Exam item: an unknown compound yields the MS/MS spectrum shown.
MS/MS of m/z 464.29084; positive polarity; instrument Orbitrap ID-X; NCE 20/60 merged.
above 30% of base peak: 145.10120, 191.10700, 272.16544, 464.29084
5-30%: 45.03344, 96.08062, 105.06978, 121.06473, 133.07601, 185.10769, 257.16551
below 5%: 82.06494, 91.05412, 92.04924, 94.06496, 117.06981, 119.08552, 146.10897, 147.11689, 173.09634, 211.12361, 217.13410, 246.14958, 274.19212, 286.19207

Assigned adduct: [M+H]+. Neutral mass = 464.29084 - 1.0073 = 463.2836 Da.
A 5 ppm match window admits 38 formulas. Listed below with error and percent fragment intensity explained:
C28H37N3O3 +0.2 ppm, 100%
C21H37N9OS -1.3 ppm, 100%
C23H38ClN7O +2.0 ppm, 100%
C25H38FN3O4 -2.3 ppm, 100%
Equal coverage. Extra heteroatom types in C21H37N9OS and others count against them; C28H37N3O3 stands (+0.2 ppm, RDBE 12).
Formulas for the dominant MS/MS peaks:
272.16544 C17H22NO2+, loss of C11H16N2O
257.16551 C16H21N2O+, loss of C12H17NO2
191.10700 C12H15O2+, loss of C16H23N3O
185.10769 C12H13N2+, loss of C16H25NO3
145.10120 C11H13+, loss of C17H25N3O3
133.07601 C8H9N2+, loss of C20H29NO3
105.06978 C8H9+, loss of C20H29N3O3
96.08062 C6H10N+, loss of C22H28N2O3
45.03344 C2H5O+, loss of C26H33N3O2
So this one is Bilastine, C28H37N3O3, with SMILES CCOCCn1c(C2CCN(CCc3ccc(C(C)(C)C(=O)O)cc3)CC2)nc2ccccc21.
